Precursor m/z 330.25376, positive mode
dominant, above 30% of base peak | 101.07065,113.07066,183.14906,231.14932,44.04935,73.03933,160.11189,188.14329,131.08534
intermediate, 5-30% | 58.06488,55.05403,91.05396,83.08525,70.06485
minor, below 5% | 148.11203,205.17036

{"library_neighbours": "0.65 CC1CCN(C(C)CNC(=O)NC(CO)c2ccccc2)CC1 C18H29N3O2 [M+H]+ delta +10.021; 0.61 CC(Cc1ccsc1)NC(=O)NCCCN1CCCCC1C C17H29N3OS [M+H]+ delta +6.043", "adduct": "[M+H]+", "formula": "C20H31N3O", "diagnostic_ions": "91.05396 = benzyl/tropylium", "smiles": "O=C(NCCCN1CCC(c2ccccc2)C1)NC1CCCCC1", "instrument": "Orbitrap ID-X", "collision_energy": "NCE 60%"}
